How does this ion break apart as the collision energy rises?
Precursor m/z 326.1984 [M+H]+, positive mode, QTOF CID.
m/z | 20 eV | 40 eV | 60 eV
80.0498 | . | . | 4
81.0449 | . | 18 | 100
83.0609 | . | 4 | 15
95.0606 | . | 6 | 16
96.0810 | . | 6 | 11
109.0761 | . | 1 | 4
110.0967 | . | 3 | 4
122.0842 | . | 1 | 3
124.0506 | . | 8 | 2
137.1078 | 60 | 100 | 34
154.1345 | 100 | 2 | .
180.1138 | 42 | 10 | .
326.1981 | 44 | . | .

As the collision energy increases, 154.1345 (C8H16N3+) gives way to 81.0449 (C4H5N2+) as the dominant ion.
Write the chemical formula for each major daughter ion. 180.1138 C9H14N3O+, 154.1345 C8H16N3+, 137.1078 C8H13N2+, 95.0606 C5H7N2+, 83.0609 C4H7N2+, 81.0449 C4H5N2+. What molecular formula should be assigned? C18H23N5O. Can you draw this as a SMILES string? N#Cc1cccc(CCNC(=O)NCc2nccn2CC(C)C)c1.
